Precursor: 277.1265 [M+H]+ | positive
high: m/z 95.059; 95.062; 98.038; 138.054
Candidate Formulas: C11H15F3N4O (-2.1 ppm), C16H20O2S (+3.0 ppm), C9H20F3N2O2P (-8.1 ppm); 20 CHNOPSFCl formulas within 10 ppm
Formula: C11H15F3N4O
Precursor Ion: C11H16F3N4O+
Smiles: Cn1nccc1CNC(=O)C1CNCC1C(F)(F)F
Name: (3S,4S)-N-[(1-methyl-1H-pyrazol-5-yl)methyl]-4-(trifluoromethyl)pyrrolidine-3-carboxamide
Instrument: Bruker timsTOF Pro 2
Collision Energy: 40 eV
Ccs: 157.4
